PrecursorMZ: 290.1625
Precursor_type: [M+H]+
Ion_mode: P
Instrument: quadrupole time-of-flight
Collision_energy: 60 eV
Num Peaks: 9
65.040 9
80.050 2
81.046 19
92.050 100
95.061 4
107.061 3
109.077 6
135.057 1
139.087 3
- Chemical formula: C14H19N5O2
- Structure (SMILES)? COCCn1cc(CNC(=O)NCc2ccccn2)cn1
- Proposed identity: 3-{[1-(2-methoxyethyl)-1H-pyrazol-4-yl]methyl}-1-[(pyridin-2-yl)methyl]urea
